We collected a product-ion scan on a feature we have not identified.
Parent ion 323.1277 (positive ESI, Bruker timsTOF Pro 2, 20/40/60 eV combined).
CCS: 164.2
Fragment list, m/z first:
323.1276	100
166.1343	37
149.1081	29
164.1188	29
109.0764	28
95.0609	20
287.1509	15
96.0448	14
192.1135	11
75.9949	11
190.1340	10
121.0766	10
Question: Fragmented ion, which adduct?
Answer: [M+H]+
Question: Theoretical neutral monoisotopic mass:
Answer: 322.1197
Question: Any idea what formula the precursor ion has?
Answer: C15H20ClN4O2+
Question: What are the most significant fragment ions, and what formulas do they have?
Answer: 287.1509 C15H19N4O2+, 192.1135 C10H14N3O+, 166.1343 C9H16N3+, 164.1188 C9H14N3+, 149.1081 C9H13N2+, 109.0764 C6H9N2+, 96.0448 C5H6NO+, 95.0609 C5H7N2+
Question: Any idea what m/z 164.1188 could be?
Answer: C9H14N3+
Question: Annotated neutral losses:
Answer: ClH (hydrogen chloride) to 287.1509
Question: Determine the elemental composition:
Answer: C15H19ClN4O2
Question: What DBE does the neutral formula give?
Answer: 8
Question: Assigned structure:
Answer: Cc1noc(Cl)c1CC(=O)N1CCC(c2ccn(C)n2)CC1
